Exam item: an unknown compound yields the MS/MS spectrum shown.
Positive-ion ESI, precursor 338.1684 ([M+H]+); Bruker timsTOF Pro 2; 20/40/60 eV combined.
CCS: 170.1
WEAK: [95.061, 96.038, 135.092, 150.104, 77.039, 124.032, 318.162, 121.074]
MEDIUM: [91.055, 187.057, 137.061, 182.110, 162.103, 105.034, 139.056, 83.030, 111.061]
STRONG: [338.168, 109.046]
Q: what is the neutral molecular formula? C17H21F2N3O2. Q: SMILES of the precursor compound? c1ccc(CN2CCC(c3ccn[nH]3)CC2)c(OC(F)F)c1OC.
